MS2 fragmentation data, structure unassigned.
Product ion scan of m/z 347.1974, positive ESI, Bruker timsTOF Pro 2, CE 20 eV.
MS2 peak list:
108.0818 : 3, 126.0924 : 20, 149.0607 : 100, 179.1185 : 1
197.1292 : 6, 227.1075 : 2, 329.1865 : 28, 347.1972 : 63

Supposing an [M+H]+ ion, M works out to 347.1974 - 1.0073 = 346.1901 Da.
Even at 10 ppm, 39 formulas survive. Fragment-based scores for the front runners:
C12H26N8O2S +0.5 ppm, 100%
C19H26N2O4 +2.5 ppm, 100%
C13H27N6O3P +5.5 ppm, 100%
Tied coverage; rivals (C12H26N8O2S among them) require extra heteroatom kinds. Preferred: C19H26N2O4, +2.5 ppm, RDBE 8.
Observed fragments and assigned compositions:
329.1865 C19H25N2O3+, loss of water (H2O)
197.1292 C10H17N2O2+, loss of C9H10O2
149.0607 C9H9O2+, loss of C10H18N2O2
126.0924 C7H12NO+, loss of C12H15NO3
108.0818 C7H10N+, loss of C12H17NO4
Proposed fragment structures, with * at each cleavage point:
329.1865 *C1CN(CC(=O)N(CC)Cc2ccc3c(c2)OCCO3)CC12CC2
197.1292 *N(CC)C(=O)CN1CC(O)C2(CC2)C1
149.0607 *Cc1ccc2c(c1)OCCO2
126.0924 *CN1CC(O)C2(CC2)C1
What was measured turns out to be CCN(Cc1ccc2c(c1)OCCO2)C(=O)CN1CC(O)C2(CC2)C1, i.e. C19H26N2O4.
